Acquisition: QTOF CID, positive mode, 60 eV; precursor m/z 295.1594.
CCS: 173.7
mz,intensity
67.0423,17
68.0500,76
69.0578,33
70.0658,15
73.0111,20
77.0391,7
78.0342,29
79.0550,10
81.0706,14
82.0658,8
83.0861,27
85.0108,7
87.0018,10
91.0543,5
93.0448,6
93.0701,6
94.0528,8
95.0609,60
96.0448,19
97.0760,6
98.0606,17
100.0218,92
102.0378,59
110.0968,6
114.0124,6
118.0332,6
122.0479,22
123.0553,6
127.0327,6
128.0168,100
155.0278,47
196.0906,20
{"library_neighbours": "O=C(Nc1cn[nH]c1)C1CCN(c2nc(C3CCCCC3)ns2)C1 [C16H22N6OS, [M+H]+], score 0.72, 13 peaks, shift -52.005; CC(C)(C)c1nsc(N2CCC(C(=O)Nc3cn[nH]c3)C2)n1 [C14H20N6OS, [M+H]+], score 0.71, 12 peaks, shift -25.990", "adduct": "[M+H]+", "formula": "C14H22N4OS", "fragments": "95.0609 C5H7N2+, 83.0861 C6H11+, 78.0342 C5H4N+, 69.0578 C4H7N+, 68.0500 C4H6N+", "smiles": "CNC(=O)C1CCN(c2nc(C3CCCCC3)ns2)C1"}
